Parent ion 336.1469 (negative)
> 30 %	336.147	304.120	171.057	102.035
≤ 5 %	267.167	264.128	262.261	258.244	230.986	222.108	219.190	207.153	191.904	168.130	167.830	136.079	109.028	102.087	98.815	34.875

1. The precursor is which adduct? [M-H]-
2. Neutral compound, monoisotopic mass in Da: 337.1539
3. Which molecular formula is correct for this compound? C18H19N5O2
4. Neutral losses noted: CH4O (methanol) to 304.120
5. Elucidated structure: c1cc(C#N)ccc1C(=O)NCC1CC(OC)CN1c1ccncn1
6. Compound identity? 4-cyano-N-{[(2R,4R)-4-methoxy-1-(pyrimidin-4-yl)pyrrolidin-2-yl]methyl}benzamide
7. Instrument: Bruker timsTOF Pro 2
8. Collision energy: stepped 20/40/60 eV
9. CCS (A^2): 193.3
